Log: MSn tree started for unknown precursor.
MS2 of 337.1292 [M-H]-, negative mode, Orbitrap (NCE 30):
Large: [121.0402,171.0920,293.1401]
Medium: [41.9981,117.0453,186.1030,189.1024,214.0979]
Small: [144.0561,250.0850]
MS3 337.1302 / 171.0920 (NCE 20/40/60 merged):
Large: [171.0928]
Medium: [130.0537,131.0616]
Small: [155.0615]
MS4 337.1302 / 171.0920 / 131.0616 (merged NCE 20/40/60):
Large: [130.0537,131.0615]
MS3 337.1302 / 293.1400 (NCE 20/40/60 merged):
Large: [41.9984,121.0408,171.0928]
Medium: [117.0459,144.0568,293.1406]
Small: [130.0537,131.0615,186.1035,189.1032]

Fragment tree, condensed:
C18H17N4O3-, minus C7H6N2O3 gives C11H11N2-, minus C3H4 gives C8H7N2-
C18H17N4O3-, minus CO2 gives C17H17N4O-
Formula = C18H18N4O3
Smiles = CC(C)C(NC(=O)c1ccc(C(=O)O)cn1)c1nc2ccccc2[nH]1
